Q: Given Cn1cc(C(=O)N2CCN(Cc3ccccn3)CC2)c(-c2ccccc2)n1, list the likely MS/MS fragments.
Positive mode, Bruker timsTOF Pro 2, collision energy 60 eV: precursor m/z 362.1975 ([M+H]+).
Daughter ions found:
(77.040) 42 (C6H5+), (89.039) 34, (103.055) 32, (116.050) 221 (C8H6N+), (128.050) 34 (C9H6N+), (128.063) 59, (130.029) 56, (130.066) 85 (C9H8N+), (142.053) 210 (C9H6N2+), (144.045) 258, (158.061) 36, (185.071) 999 (C11H9N2O+)
